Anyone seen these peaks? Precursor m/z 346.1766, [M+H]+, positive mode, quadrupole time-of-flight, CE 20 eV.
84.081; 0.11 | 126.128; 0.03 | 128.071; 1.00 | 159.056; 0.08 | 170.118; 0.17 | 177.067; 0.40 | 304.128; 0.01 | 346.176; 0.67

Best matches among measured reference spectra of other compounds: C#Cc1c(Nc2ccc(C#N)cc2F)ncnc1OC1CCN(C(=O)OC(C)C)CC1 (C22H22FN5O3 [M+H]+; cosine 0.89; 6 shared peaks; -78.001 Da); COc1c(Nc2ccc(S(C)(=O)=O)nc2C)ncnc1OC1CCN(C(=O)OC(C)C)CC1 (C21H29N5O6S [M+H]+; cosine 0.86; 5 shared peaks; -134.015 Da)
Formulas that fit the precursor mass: C18H23N3O4 (+1.4 ppm), C11H28FN5O2S2 (+7.2 ppm), C13H21F2N7O2 (-9.1 ppm); 48 CHNOPSFCl formulas within 10 ppm
Molecular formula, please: C18H23N3O4
Diagnostic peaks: 84.081 = tetrahydropyridinium (piperidine type)
Assigned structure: Cc1cccc2nc(C(=O)OC3CCN(C(=O)OC(C)C)CC3)cn12
